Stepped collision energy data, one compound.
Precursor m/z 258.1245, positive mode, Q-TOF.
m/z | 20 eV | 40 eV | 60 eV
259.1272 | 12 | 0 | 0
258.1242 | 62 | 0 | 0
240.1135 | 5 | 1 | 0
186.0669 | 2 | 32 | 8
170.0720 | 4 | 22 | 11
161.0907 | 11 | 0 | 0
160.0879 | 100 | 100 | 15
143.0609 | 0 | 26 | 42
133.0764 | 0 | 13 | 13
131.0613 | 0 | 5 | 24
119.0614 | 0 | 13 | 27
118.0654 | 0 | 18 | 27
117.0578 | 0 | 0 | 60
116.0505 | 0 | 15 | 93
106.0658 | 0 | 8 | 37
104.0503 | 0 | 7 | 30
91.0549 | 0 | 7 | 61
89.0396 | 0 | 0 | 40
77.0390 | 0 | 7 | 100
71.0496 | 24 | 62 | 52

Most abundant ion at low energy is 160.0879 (C9H10N3+); at high energy it is 77.0390 (C6H5+).
adduct	[M+H]+
fragments	186.0669 C10H8N3O+, 170.0720 C10H8N3+, 160.0879 C9H10N3+, 143.0609 C9H7N2+, 77.0390 C6H5+, 71.0496 C4H7O+
formula	C14H15N3O2
smiles	O=C(Nc1ccn(-c2ccccc2)n1)C1CCCO1
name	N-(1-phenyl-1H-pyrazol-3-yl)oxolane-2-carboxamide
